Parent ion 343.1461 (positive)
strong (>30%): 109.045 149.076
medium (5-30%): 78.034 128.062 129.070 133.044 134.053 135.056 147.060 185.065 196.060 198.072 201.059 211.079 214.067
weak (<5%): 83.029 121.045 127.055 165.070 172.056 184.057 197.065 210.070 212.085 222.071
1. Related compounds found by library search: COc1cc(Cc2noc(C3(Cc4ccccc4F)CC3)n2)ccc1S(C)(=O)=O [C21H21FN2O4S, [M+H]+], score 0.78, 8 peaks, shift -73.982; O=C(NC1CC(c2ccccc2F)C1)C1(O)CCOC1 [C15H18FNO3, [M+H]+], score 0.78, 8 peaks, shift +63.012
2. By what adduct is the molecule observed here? [M+H]+
3. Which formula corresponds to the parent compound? C19H19FN2O3
4. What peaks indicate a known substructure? 109.045 = fluorobenzyl
5. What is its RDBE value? 11
6. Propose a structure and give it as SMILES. COC(=O)c1cc(C(=O)N(C)C(c2ccc(F)cc2)C2CC2)ccn1
7. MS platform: Bruker timsTOF Pro 2
8. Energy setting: 60 eV
9. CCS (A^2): 180.5
